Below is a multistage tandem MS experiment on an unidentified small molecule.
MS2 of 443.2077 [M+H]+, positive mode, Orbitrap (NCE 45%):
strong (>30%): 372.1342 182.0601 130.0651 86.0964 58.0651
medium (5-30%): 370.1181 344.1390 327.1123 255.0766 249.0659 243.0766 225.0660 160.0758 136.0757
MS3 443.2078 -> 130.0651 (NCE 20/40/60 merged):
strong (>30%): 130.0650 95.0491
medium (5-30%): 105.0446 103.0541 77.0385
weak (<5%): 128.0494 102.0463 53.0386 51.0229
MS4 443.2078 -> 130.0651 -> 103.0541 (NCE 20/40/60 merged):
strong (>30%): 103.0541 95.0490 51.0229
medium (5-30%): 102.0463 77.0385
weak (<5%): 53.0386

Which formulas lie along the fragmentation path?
C26H27N4O3+ -(C17H19N3O3)-> C9H8N+ -(CHN)-> C8H7+
Q: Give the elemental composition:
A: C26H26N4O3
Q: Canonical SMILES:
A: C(CCN(C)C)n1cc(C2=C(c3c[nH]c4ccccc34)C(=O)NC2=O)c2cc(OC)ccc21
